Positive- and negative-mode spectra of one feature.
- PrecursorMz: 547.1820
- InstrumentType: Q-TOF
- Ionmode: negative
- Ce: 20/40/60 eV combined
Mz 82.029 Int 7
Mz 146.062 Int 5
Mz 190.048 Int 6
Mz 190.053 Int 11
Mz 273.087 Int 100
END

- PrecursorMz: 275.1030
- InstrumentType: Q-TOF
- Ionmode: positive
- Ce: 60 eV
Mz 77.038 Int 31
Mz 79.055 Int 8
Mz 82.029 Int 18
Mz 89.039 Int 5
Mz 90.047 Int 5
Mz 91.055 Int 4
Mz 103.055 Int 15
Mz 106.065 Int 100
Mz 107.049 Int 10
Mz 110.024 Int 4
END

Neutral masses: 274.0946 from 547.1820 as [2M-H]-, 274.0957 from 275.1030 as [M+H]+.
{"formula": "C14H14N2O4", "fragments": "from the [M+H]+ precursor, 106.065 C7H8N+, 103.055 C8H7+, 82.029 C4H4NO+, 79.055 C6H7+, 77.038 C6H5+", "name": "3-{4-[2-(1,2-oxazol-3-yl)acetamido]phenyl}propanoic acid", "smiles": "O=C(O)CCc1ccc(NC(=O)Cc2ccon2)cc1"}
